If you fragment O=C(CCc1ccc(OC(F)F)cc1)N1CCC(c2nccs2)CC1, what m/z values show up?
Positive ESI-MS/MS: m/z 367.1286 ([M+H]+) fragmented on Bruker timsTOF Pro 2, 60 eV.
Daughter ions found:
82.0656 | 27 = C5H8N+
86.0064 | 19 = C3H4NS+
107.0495 | 100 = C7H7O+
121.0652 | 17 = C8H9O+
123.0141 | 10 = C6H5NS+
124.0216 | 15 = C6H6NS+
126.0375 | 16 = C6H8NS+
137.0294 | 17 = C7H7NS+
152.0531 | 78 = C8H10NS+
157.0463 | 25 = C8H7F2O+
167.0642 | 26 = C8H11N2S+
169.0798 | 33 = C8H13N2S+
Collision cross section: 173.7
